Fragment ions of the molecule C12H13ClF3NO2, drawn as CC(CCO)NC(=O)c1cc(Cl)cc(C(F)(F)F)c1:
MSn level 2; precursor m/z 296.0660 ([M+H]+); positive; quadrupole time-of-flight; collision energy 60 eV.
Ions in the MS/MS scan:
Dominant (> 30 %) | 178.988 [C7H3ClF3+]
Intermediate (5–30 %) | 206.982 [C8H3ClF3O+], 144.019
Minor (≤ 5 %) | 143.011 [C7H2F3+], 128.991, 158.982
CCS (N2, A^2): 165.3
